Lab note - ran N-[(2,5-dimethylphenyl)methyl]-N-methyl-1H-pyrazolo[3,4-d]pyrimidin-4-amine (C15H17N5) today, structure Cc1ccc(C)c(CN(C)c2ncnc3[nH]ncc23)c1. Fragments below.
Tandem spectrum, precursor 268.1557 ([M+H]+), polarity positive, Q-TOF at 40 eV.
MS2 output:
77.039	23	C6H5+
79.055	21
91.054	174	C7H7+
103.054	38	C8H7+
104.062	36	C8H8+
117.070	55	C9H9+
119.086	999	C9H11+
148.062	36	C6H6N5+
150.078	88	C6H8N5+
CCS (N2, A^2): 163.2
